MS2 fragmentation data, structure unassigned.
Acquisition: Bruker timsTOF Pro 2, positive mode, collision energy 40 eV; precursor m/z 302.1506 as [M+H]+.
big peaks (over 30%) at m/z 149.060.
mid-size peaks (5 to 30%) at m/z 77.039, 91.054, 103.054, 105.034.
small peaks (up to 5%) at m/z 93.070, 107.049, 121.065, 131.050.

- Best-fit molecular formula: C16H19N3O3
- Give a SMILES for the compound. OC1CC(NCc2cccc3c2OCCO3)C1n1cccn1
- Annotated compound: (1R,2R,3S)-3-{[(2,3-dihydro-1,4-benzodioxin-5-yl)methyl]amino}-2-(1H-pyrazol-1-yl)cyclobutan-1-ol
